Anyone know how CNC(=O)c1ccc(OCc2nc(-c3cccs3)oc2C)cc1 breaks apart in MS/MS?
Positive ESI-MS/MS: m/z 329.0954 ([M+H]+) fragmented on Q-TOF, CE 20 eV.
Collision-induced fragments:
ProductMz	110.0063	152.0712	178.0328	180.0284
int	2	13	100	5
annotation	-	C8H10NO2+	C9H8NOS+	-
